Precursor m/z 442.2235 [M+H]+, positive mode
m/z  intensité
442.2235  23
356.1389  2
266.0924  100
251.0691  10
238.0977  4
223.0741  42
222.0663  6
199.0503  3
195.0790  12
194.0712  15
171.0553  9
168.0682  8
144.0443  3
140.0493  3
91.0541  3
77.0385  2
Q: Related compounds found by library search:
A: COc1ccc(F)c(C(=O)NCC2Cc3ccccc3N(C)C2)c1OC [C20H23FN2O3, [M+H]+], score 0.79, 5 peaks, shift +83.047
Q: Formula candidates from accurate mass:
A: C26H27N5O2 (-0.6 ppm), C19H32F4N3O2P (-1.4 ppm), C16H33F2N7OS2 (+1.4 ppm), C17H36ClN5O4S (-3.2 ppm), C20H32ClN5O4 (+4.4 ppm); 53 CHNOPSFCl formulas within 5 ppm
Q: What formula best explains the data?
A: C26H27N5O2
Q: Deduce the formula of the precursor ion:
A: C26H28N5O2+
Q: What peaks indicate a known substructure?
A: 91.0541 = benzyl/tropylium, 77.0385 = phenyl
Q: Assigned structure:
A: COc1ccc(-n2ncc(C(=O)N3CCN(Cc4ccccc4)CC3)c2-n2cccc2)cc1
Q: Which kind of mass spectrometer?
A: Orbitrap ID-X, MSn scans merged into one pseudo-MS2
Q: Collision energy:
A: stepped or merged NCE 20/30/40/60
